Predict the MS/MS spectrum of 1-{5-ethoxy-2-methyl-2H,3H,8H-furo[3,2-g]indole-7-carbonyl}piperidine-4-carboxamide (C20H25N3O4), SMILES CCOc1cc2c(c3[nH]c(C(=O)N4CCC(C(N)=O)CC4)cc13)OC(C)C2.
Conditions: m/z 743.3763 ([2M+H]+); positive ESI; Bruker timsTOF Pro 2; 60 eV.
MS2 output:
112.077,0.14 [C6H10NO+] | 127.086,0.03 [C6H11N2O+] | 129.103,0.06 [C6H13N2O+] | 155.082,0.11 [C7H11N2O2+]
216.101,0.15 [C13H14NO2+] | 244.097,1.00 [C14H14NO3+] | 372.192,0.02 [C20H26N3O4+]
